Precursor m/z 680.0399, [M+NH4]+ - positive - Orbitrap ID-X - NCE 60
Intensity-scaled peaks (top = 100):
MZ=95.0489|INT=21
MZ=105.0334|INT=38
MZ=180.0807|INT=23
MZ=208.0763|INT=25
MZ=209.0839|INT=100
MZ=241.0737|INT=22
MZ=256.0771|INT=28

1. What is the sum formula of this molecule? C25H14BrF11N2O2
2. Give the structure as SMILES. Brc1cc(C(F)(C(F)(F)F)C(F)(F)F)cc(C(F)(F)F)c1NC(=O)c1cccc(N(C)C(=O)c2ccccc2)c1F
3. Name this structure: broflanilide
